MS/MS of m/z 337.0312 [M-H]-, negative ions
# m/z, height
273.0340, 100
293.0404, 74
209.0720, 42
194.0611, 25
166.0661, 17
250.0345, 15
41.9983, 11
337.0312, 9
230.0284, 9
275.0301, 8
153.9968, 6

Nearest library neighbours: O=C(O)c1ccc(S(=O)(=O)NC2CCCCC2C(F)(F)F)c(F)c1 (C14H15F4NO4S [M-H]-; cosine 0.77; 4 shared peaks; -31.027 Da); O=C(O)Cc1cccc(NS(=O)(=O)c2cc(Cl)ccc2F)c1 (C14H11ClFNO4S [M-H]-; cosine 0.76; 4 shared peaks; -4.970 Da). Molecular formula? C14H11FN2O5S. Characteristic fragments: 41.9983 = cyanate. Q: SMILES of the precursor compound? NC(=O)c1ccccc1NS(=O)(=O)c1ccc(C(=O)O)cc1F. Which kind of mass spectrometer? Orbitrap ID-X. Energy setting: NCE 30.
